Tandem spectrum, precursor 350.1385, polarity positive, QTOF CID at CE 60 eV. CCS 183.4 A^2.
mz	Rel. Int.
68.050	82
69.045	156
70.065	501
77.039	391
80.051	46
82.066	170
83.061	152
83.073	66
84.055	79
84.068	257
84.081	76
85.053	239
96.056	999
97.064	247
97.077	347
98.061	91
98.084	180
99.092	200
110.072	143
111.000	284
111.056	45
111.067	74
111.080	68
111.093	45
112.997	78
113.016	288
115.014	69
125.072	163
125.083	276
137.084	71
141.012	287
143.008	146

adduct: [M+H]+
candidate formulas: C12H21FN5O4P (-0.8 ppm), C16H20ClN5O2 (+1.9 ppm), C10H25Cl2N5O4 (+8.2 ppm); 71 CHNOPSFCl formulas within 10 ppm
formula: C16H20ClN5O2
smiles: Cc1nc(CN2CCN(C(=O)COc3ccccc3Cl)CC2)n[nH]1
